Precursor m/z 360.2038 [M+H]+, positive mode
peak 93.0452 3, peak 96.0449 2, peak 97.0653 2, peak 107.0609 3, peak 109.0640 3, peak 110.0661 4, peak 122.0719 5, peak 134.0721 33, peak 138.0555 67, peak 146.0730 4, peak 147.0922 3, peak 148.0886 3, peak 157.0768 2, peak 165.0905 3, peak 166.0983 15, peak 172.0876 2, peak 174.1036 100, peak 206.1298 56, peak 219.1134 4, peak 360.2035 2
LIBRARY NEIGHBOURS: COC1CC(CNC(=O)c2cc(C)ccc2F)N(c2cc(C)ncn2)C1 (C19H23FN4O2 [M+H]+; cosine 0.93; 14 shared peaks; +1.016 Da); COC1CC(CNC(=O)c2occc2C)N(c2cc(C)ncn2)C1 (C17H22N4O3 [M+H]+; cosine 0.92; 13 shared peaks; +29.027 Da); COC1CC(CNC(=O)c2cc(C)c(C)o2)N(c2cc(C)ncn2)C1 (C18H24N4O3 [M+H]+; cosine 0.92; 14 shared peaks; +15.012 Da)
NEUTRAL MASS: 359.1957
FORMULA: C18H25N5O3
SMILES: CCc1nc(C(=O)NCC2CC(OC)CN2c2cc(C)ncn2)c(C)o1
INSTRUMENT: Bruker timsTOF Pro 2
COLLISION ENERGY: 40 eV
CCS: 189.2
